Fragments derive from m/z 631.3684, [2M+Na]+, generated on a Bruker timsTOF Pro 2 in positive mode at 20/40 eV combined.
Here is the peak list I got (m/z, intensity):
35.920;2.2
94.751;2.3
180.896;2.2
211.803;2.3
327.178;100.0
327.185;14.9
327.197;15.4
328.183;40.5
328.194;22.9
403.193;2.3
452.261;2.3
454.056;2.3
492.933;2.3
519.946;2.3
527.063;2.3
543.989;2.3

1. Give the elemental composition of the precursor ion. C32H48N8NaO4+
2. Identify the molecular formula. C16H24N4O2
3. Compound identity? 2-cyclopentylidene-1-[(2S,4R)-4-methoxy-2-(3-methyl-1H-1,2,4-triazol-5-yl)pyrrolidin-1-yl]propan-1-one
4. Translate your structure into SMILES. N1(C(=O)C(C)=C2CCCC2)CC(OC)CC1c1nc(C)n[nH]1
